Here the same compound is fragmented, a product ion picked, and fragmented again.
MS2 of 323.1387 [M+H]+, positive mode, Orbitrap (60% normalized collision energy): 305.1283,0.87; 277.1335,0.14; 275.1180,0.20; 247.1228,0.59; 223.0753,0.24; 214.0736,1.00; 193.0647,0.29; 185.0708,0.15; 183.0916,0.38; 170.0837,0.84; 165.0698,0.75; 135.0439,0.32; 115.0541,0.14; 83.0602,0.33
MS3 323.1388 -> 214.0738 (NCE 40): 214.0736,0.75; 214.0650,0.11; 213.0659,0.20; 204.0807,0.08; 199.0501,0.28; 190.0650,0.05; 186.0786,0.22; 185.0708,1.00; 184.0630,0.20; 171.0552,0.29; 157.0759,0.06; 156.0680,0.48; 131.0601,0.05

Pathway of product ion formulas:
C19H19N2O3+ -(C7H9O)-> C12H10N2O2+
{"formula": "C19H18N2O3", "smiles": "Cn1ccnc1CC(O)(c1ccccc1)c1ccc2c(c1)OCO2"}
